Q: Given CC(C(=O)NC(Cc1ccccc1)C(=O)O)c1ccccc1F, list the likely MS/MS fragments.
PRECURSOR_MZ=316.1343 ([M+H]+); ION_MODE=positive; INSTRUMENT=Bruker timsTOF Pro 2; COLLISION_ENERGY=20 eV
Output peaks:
103.055	5	C8H7+
120.081	100
123.061	80	C8H8F+
149.060	2	C9H9O2+
166.087	68
270.129	13	C17H17FNO+
316.134	2	C18H19FNO3+
Collision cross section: 167.5
